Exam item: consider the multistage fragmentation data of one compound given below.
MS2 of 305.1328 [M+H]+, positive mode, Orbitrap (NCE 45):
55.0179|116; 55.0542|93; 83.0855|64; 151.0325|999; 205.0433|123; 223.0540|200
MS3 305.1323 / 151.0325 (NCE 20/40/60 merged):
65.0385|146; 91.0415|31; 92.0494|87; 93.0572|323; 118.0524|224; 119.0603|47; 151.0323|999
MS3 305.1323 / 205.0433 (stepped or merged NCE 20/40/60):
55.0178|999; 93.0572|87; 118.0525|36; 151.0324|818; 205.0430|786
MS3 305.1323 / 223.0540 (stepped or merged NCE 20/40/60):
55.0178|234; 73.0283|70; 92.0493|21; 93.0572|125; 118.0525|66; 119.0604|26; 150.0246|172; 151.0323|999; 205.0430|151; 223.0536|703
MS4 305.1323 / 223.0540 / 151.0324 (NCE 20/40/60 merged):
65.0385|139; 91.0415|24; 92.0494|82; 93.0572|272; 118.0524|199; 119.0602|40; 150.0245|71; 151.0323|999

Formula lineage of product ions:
C16H21N2O2S+, minus C9H14O2 gives C7H7N2S+
C16H21N2O2S+, minus C6H12O gives C10H9N2OS+
C16H21N2O2S+, minus C6H10 gives C10H11N2O2S+, minus C3H4O2 gives C7H7N2S+
{"formula": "C16H20N2O2S", "smiles": "O=C(O)CCSc1nc2ccccc2n1C1CCCCC1"}
